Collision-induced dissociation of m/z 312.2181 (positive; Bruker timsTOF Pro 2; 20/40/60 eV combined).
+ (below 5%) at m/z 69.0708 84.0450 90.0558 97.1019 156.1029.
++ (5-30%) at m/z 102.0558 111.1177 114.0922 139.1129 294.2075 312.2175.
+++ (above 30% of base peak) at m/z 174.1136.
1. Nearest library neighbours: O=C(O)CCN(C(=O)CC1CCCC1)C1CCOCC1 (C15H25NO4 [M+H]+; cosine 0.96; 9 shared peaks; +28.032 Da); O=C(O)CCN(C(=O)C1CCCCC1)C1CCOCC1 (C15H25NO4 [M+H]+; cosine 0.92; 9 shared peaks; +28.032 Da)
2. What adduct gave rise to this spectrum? [M+H]+
3. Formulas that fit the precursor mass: C17H29NO4 (+3.7 ppm), C12H30ClN5O2 (+6.5 ppm), C12H27F2N5O2 (-7.9 ppm), C18H30FNS (+8.1 ppm); 13 CHNOPSFCl formulas within 10 ppm
4. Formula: C17H29NO4
5. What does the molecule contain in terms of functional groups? carboxylic acid, amide
6. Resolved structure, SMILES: O=C(O)CCN(C(=O)CC1CCCCCC1)C1CCOCC1
